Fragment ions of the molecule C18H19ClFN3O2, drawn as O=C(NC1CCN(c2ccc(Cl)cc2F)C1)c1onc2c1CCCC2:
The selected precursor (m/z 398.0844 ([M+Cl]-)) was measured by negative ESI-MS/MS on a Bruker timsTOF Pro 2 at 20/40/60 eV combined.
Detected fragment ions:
mz,intensity,formula
398.088,3,
362.106,100,C18H18ClFN3O2-
198.035,5,
122.062,21,
120.045,5,C7H6NO-
116.929,4,
CCS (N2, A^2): 194.7
